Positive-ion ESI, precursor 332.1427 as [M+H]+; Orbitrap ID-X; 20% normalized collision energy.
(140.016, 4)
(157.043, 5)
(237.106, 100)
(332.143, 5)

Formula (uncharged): C17H21N3O2S. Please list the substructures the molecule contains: amide; pyridine; thiazole. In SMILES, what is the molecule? C1CC(NC(=O)c2sc(C)nc2C)CCC1Oc1ccccn1.
